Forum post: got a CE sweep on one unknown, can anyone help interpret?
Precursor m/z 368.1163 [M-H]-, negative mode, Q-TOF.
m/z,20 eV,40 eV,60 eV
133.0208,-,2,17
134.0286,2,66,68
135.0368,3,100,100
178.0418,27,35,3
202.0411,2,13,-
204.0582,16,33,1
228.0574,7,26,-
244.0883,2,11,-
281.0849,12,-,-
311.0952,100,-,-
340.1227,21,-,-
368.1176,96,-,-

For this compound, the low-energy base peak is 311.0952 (C16H12FN4O2-) and the high-energy base peak is 135.0368 (C7H4FN2-).
FRAGMENTS	340.1227 C17H15FN5O2-, 311.0952 C16H12FN4O2-, 281.0849 C15H10FN4O-, 228.0574 C12H7FN3O-, 204.0582 C10H7FN3O-, 178.0418 C8H5FN3O-, 135.0368 C7H4FN2-, 134.0286 C7H3FN2-
FORMULA	C18H16FN5O3
SMILES	CNC(=O)c1ncoc1C1C2CC1N(C(=O)c1cc(F)cc3[nH]cnc13)C2
